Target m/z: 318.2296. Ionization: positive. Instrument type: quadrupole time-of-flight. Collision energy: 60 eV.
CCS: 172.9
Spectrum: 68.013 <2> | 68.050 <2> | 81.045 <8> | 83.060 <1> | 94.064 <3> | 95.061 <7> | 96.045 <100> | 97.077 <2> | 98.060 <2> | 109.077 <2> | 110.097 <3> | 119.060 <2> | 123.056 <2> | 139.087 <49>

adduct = [M+H]+
formula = C17H27N5O
groups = tertiary amine; piperidine; pyrazole
smiles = Cc1cc(CN(C)CC2CCCN(C)C2c2ccnn2C)no1
